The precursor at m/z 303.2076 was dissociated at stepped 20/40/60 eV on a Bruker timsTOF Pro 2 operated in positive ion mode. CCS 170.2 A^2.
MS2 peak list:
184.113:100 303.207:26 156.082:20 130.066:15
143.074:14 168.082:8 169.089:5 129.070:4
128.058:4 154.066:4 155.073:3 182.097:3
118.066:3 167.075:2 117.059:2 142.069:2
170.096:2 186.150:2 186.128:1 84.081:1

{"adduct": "[M+H]+", "fragments": "184.113 C13H14N+, 169.089 C12H11N+, 168.082 C12H10N+, 156.082 C11H10N+, 154.066 C11H8N+, 143.074 C10H9N+, 130.066 C9H8N+, 129.070 C10H9+", "formula": "C18H26N2O2", "rdbe": "7", "groups": "alcohol, tertiary amine, benzene ring, indole, piperidine", "smiles": "[nH]1c(C2CCCCN2CC(O)COCC)cc2ccccc12", "name": "1-ethoxy-3-[2-(1H-indol-2-yl)piperidin-1-yl]propan-2-ol"}
